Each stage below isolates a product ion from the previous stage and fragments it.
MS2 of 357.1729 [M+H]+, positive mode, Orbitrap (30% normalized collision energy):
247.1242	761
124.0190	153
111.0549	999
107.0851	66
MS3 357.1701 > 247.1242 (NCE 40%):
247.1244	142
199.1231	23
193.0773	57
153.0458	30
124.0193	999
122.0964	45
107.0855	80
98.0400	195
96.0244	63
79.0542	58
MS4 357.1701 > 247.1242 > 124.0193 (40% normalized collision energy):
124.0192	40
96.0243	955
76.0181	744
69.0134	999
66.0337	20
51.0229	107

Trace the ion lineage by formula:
C19H22FN4O2+ -(C5H6N2O)-> C14H16FN2O+ -(C8H13N)-> C6H3FNO+
Deduce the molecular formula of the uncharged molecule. C19H21FN4O2. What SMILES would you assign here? Cc1cnc(OCC23CCCC2CN(C(=O)c2ccncc2F)C3)nc1.
